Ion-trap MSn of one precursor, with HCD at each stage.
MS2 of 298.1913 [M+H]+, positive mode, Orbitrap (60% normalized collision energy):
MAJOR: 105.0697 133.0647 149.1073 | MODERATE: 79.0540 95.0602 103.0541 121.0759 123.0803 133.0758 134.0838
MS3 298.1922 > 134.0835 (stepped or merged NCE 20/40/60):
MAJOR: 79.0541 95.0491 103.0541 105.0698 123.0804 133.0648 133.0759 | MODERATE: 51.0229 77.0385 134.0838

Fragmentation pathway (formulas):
C18H24N3O+ -(C10H14NO)-> C8H10N2+
Formula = C18H23N3O
Smiles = Cc1ccc(C)c(C(=O)NCC2CCCn3cc(C)nc32)c1
